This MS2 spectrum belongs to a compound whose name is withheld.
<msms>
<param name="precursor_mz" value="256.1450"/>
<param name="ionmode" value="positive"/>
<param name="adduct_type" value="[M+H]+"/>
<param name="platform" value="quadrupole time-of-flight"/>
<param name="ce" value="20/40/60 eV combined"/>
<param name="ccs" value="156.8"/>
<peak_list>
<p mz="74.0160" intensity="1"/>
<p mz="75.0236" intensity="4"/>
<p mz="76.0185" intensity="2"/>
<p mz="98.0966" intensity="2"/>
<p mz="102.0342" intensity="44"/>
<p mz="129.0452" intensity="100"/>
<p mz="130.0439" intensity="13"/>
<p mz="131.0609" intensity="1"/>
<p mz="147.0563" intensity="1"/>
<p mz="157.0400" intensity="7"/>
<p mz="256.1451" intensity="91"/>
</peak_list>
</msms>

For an [M+H]+ ion, the uncharged species has mass 256.1450 - 1.0073 = 255.1377 Da.
Candidates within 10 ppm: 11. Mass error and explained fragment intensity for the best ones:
C15H17N3O +2.2 ppm, 93%
C7H21N5O3S +4.8 ppm, 62%
C8H14FN9 +8.2 ppm, 31%
The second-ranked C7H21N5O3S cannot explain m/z 131.0609, whereas C15H17N3O assigns it as C8H7N2+.
Of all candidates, C15H17N3O explains the product ions best (+2.2 ppm, RDBE 9).
MS2 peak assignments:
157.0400 C9H5N2O+, loss of C6H13N
129.0452 C8H5N2+, loss of C7H13NO
All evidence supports C15H17N3O with the connectivity CC1CCN(C(=O)c2cnc3ccccc3n2)CC1.
